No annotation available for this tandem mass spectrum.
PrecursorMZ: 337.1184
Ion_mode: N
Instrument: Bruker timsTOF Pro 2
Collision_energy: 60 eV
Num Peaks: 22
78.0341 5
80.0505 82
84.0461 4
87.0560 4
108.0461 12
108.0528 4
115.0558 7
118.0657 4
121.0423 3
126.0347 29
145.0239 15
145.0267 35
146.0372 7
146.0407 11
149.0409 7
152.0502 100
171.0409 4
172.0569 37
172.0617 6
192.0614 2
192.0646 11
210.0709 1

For [M-H]- the neutral molecule weighs 337.1184 + 1.0073 = 338.1257.
Neutral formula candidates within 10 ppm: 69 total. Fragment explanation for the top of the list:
C12H15FN8O3 +1.7 ppm, 100%
C17H17F3N2O2 +4.3 ppm, 97%
C12H18N8O2S -4.9 ppm, 100%
Fragment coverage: C17H17F3N2O2 equals C12H15FN8O3. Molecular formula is C17H17F3N2O2 (+4.3 ppm, RDBE 9).
Proposed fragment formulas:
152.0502 C11H6N-, loss of C6H10F3NO2
145.0267 C7H4F3-, loss of C10H12N2O2
115.0558 C9H7-, loss of C8H9F3N2O2
80.0505 C5H6N-, loss of C12H10F3NO2
78.0341 C5H4N-, loss of C12H12F3NO2
Suggested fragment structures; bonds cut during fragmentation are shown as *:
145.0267 *c1cccc(C(F)(F)F)c1
80.0505 *c1cc[nH]c1C
78.0341 *c1cc[nH]c1C
Annotated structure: 1-(2-methyl-1H-pyrrole-3-carbonyl)-5-[3-(trifluoromethyl)phenyl]pyrrolidin-3-ol (C17H17F3N2O2), Cc1[nH]ccc1C(=O)N1CC(O)CC1c1cccc(C(F)(F)F)c1
